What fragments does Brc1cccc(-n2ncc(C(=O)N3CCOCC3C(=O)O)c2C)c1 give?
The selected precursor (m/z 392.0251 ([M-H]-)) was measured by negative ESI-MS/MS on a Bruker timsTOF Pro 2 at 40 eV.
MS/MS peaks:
#1 mz = 279.986; h = 6
#2 mz = 260.997; h = 6
#3 mz = 234.988; h = 100; annotation = C10H8BrN2-
